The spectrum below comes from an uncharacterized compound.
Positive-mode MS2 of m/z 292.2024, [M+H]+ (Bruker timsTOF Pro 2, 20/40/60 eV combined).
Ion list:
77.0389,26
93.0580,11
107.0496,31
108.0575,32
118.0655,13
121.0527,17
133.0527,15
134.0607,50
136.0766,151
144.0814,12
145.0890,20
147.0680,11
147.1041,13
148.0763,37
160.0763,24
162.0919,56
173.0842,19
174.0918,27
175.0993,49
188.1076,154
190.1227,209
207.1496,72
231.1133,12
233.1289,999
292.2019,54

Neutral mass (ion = [M+H]+): 292.2024 - 1.0073 = 291.1951 Da.
Exam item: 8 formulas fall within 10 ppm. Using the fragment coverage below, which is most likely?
C16H25N3O2 +1.5 ppm, 99%
C11H26ClN7 +4.5 ppm, 85%
C9H22FN9O +6.8 ppm, 84%
The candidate C16H25N3O2 wins on explained fragment intensity; error +1.5 ppm, RDBE 6.
Proposed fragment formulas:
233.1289 C13H17N2O2+, loss of C3H9N
207.1496 C12H19N2O+, loss of C4H7NO
190.1227 C12H16NO+, loss of C4H10N2O
188.1076 C12H14NO+, loss of C4H12N2O
162.0919 C10H12NO+, loss of C6H14N2O
136.0766 C8H10NO+, loss of C8H16N2O
134.0607 C8H8NO+, loss of C8H18N2O
Correct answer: C(NC(=O)NC(C)C)C1CCN(c2cccc(OC)c2)C1 with formula C16H25N3O2
